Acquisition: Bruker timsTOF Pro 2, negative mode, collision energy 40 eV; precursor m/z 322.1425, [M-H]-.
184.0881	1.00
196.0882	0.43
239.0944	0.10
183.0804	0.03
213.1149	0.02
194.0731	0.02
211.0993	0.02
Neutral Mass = 323.1495
Formula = C16H17N7O
Fragments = 239.0944 C13H11N4O-, 196.0882 C12H10N3-, 184.0881 C11H10N3-
Smiles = Cn1nncc1C(=O)N1CCCC1c1nc(-c2ccccc2)n[nH]1
Name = 5-[1-(1-methyl-1H-1,2,3-triazole-5-carbonyl)pyrrolidin-2-yl]-3-phenyl-1H-1,2,4-triazole
